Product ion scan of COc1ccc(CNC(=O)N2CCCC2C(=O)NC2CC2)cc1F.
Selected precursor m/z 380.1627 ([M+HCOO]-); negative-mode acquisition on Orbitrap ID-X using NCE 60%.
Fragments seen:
41.9981:3[CNO-] 44.9977:100 54.0344:10[C3H4N-] 96.0450:2[C5H6NO-] 110.0607:2[C6H8NO-] 125.0715:7[C6H9N2O-] 151.0870:7[C8H11N2O-] 153.1027:65[C8H13N2O-]
